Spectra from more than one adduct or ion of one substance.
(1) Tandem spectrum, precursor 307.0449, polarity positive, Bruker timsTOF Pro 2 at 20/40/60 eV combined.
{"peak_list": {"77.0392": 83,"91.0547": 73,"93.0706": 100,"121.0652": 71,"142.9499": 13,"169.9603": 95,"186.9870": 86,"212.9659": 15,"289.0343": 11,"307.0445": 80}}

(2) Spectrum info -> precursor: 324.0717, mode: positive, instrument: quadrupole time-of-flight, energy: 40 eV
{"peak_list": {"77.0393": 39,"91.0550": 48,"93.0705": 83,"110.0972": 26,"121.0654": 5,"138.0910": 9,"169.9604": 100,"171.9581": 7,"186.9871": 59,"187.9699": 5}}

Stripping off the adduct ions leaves 323.0642 from 307.0449 as [M+H-NH3]+; 323.0644 from 324.0717 as [M+H]+.
Formula: C14H18BrN3O
Fragments: from the [M+H-NH3]+ precursor, 186.9870 C6H8BrN2+; 169.9603 C6H5BrN+; 93.0706 C7H9+; 91.0547 C7H7+; 77.0392 C6H5+
Smiles: NC1CC2CC(C(=O)NCc3ccc(Br)cn3)CC12
Name: rac-(1R,5R,6S)-6-amino-N-[(5-bromopyridin-2-yl)methyl]bicyclo[3.2.0]heptane-3-carboxamide
